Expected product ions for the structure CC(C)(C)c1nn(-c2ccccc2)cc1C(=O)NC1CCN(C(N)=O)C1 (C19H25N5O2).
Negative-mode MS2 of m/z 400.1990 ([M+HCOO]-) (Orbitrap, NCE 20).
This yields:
mz = 354.193; 44.998; 311.187
Abund = 1.00; 0.73; 0.72
ion = C19H24N5O2-; -; C18H23N4O-
